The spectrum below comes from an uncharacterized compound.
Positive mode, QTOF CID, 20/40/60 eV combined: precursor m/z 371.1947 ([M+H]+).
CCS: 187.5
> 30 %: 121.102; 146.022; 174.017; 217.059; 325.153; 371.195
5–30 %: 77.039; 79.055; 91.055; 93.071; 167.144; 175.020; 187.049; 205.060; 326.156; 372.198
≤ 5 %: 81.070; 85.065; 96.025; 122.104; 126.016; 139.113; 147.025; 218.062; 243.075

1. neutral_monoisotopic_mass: 370.1868
2. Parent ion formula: C19H26F3N2O2+
3. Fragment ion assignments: 325.153 C17H20F3N2O+, 217.059 C9H8F3N2O+, 205.060 C8H8F3N2O+, 174.017 C7H3F3NO+, 167.144 C11H19O+
4. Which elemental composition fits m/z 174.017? C7H3F3NO+
5. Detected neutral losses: C2H6O (ethanol) to 325.153
6. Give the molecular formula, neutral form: C19H25F3N2O2
7. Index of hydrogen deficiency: 7
8. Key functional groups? amide, pyridine, trifluoromethyl
9. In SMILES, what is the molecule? CCOC1CC(N(C)C(=O)c2ccc(C(F)(F)F)nc2)C12CCCCC2
